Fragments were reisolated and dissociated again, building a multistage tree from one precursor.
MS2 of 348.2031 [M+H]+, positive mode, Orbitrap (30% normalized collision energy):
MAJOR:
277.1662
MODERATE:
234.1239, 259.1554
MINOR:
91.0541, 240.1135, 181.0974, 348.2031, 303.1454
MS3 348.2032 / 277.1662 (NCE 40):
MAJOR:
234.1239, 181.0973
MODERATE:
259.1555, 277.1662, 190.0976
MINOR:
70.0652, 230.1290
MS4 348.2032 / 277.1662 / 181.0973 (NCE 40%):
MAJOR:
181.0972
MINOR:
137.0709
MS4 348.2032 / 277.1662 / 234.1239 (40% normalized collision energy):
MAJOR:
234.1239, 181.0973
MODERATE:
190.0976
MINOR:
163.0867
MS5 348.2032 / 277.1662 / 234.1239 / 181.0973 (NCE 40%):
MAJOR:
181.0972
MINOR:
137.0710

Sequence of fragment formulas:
C17H26N5O3+, minus C3H5NO gives C14H21N4O2+, minus C2H5N gives C12H16N3O2+, minus C3H3N gives C9H13N2O2+
Formula	C17H25N5O3
Smiles	CCNC(=O)N1CCN(C(=O)c2cc(N3CCOCC3)ccn2)CC1
